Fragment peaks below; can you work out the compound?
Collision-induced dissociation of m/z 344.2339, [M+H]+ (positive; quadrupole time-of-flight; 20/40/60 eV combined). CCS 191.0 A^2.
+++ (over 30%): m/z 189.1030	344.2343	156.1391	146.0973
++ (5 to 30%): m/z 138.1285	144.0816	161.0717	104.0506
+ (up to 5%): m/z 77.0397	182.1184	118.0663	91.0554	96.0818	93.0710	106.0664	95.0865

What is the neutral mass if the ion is [M+H]+? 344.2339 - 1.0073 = 343.2266 Da.
For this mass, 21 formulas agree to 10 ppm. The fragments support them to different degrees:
C17H30FN3O3 -1.4 ppm, 37%
C20H29N3O2 +1.9 ppm, 97%
C10H27F2N9O2 +3.0 ppm, 68%
C15H30ClN7 +4.4 ppm, 50%
C13H26FN9O +6.4 ppm, 53%
Final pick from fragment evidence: C20H29N3O2, at +1.9 ppm, RDBE 8.
Fragment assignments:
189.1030 C11H13N2O+, loss of C9H17NO
161.0717 C9H9N2O+, loss of C11H21NO
156.1391 C9H18NO+, loss of C11H12N2O
146.0973 C10H12N+, loss of C10H18N2O2
144.0816 C10H10N+, loss of C10H20N2O2
138.1285 C9H16N+, loss of C11H14N2O2
104.0506 C7H6N+, loss of C13H24N2O2
For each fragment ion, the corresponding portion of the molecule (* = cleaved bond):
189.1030 *C(=O)NC1CCN(c2ccccc2)C1
156.1391 *N1CCC(C2CCCO2)CC1
146.0973 *C1CCN(c2ccccc2)C1
144.0816 *C1CCN(c2ccccc2)C1
Here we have 4-(oxolan-2-yl)-N-(1-phenylpyrrolidin-3-yl)piperidine-1-carboxamide, C20H29N3O2, whose SMILES is O=C(NC1CCN(c2ccccc2)C1)N1CCC(C2CCCO2)CC1.
